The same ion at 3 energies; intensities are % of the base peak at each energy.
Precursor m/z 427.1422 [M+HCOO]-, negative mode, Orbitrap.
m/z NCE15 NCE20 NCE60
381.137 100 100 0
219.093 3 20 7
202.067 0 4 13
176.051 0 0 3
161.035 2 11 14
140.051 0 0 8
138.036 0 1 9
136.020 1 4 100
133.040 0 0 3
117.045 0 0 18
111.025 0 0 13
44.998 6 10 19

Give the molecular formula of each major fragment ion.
381.137 C20H18FN4O3-, 161.035 C8H5N2O2-, 117.045 C7H5N2-
Anyone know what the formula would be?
C20H19FN4O3
Elucidated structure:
O=C(NCC(=O)N1CCC(c2noc3cc(F)ccc23)CC1)c1cccnc1
